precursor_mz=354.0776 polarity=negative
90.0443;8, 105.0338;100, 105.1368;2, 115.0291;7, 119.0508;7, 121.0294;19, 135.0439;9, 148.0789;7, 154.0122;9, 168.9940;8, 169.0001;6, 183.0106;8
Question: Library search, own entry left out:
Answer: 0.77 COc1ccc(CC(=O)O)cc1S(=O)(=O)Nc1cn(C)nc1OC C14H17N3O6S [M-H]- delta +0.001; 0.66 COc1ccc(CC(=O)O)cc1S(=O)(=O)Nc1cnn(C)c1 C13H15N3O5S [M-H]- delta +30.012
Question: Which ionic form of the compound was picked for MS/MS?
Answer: [M-H]-
Question: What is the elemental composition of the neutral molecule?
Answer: C14H17N3O6S
Question: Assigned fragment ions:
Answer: 135.0439 C8H7O2-; 121.0294 C7H5O2-; 105.0338 C7H5O-
Question: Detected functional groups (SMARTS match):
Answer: carboxylic acid, methoxy, sulfonamide, benzene ring, pyrazole
Question: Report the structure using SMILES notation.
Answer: COc1ccc(S(=O)(=O)Nc2cn(C)nc2OC)cc1CC(=O)O
Question: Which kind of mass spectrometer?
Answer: Bruker timsTOF Pro 2
Question: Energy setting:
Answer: 60 eV
Question: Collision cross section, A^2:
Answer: 274.8
